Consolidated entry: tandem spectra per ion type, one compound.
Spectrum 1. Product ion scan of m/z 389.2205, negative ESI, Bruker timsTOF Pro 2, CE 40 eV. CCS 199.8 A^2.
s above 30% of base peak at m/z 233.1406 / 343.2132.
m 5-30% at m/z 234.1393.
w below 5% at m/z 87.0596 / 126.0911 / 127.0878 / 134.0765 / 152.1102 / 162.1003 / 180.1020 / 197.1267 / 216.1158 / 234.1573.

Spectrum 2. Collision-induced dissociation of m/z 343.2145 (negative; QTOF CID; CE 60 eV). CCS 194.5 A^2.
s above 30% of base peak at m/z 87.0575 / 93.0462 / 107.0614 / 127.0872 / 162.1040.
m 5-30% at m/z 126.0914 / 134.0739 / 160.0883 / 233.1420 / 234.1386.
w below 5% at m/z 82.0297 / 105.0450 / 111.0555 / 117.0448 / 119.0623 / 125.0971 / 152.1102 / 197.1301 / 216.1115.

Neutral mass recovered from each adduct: 344.2223 from 389.2205 as [M+HCOO]-; 344.2218 from 343.2145 as [M-H]-.
{"formula": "C19H28N4O2", "fragments": "from the [M+HCOO]- precursor, 343.2132 C19H27N4O2-; 234.1393 C13H18N2O2-; 233.1406 C12H17N4O-; 126.0911 C7H12NO-", "smiles": "C1(NC(=O)C(C)NC(=O)C2CCCCC2)CCN(c2ccccn2)C1"}
